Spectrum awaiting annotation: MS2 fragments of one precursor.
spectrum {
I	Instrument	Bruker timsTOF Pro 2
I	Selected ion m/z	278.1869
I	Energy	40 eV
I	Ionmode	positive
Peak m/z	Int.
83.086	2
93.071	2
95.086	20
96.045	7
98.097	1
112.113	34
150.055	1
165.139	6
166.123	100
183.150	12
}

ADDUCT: [M+H]+
NEUTRAL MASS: 277.1790
PRECURSOR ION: C15H24N3O2+
FRAGMENTS: 183.150 C10H19N2O+; 166.123 C10H16NO+; 165.139 C10H17N2+; 112.113 C7H14N+; 96.045 C5H6NO+; 95.086 C7H11+
FORMULA: C15H23N3O2
RDBE: 6
GROUPS: amide, primary amine, pyridine, piperidine
SMILES: C1(CN)C(C)CCCN1C(=O)CCn1ccccc1=O
